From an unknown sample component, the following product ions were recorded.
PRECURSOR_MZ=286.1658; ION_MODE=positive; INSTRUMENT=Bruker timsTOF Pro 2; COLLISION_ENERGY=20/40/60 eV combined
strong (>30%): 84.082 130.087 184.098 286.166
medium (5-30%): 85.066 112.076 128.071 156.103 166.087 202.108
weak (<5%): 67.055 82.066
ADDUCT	[M+H]+
DIAGNOSTIC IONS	84.082 = tetrahydropyridinium (piperidine type)
FORMULA	C14H23NO5
RDBE	4
SMILES	O=C(O)C1CCCN(C(=O)CCOCC2CCCO2)C1
